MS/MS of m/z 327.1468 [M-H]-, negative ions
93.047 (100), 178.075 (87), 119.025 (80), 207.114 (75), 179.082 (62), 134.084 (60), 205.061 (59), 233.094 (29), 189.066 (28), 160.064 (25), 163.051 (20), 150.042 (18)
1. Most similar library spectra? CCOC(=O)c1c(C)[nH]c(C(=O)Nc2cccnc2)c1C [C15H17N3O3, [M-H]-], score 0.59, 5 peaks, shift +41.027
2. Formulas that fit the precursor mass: C17H20N4O3 (+1.6 ppm), C14H21FN4O4 (-1.8 ppm), C15H22F2N4S (+2.3 ppm), C9H24N6O5S (+3.6 ppm), C11H21N8O2P (+4.8 ppm); 44 CHNOPSFCl formulas within 10 ppm
3. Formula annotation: C17H20N4O3
4. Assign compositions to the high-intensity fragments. 178.075 C9H10N2O2-, 119.025 C6H3N2O-, 93.047 C5H5N2-
5. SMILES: CCNc1ccc(C(=O)OCC)cc1NC(=O)Cc1cncnc1
6. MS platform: Bruker timsTOF Pro 2
7. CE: 40 eV
8. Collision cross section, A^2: 184.3
